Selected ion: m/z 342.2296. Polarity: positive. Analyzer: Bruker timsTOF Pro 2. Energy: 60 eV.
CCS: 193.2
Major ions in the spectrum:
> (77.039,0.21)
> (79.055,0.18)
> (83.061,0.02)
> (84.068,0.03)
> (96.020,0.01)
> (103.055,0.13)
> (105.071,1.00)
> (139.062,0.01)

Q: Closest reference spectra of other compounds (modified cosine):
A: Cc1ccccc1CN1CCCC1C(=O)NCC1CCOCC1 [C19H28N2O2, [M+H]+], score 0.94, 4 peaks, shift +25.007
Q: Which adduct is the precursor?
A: [M+H]+
Q: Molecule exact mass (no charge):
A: 341.2216
Q: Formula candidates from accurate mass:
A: C11H29ClFN9 (+1.4 ppm), C19H27N5O (+2.2 ppm), C15H32FNO6 (+2.8 ppm); 17 CHNOPSFCl formulas within 10 ppm
Q: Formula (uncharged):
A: C19H27N5O
Q: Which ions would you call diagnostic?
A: 77.039 = phenyl
Q: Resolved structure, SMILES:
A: CC(C)(C)n1cnc(C(=O)N2CCN(Cc3ccccc3C)CC2)n1
